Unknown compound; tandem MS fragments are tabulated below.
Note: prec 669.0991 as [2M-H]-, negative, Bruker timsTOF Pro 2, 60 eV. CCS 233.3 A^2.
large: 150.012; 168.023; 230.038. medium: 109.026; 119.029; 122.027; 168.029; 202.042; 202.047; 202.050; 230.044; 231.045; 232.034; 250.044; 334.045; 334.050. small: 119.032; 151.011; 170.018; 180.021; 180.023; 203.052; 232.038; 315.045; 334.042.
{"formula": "C14H13ClF3NO3", "smiles": "Cc1cc(C(=O)N2CC(C(=O)O)C(C(F)(F)F)C2)ccc1Cl"}
